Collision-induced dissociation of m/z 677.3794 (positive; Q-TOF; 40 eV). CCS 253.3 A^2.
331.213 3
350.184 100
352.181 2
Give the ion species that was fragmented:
[2M+Na]+
Monoisotopic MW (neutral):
327.1947
Which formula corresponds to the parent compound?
C19H25N3O2
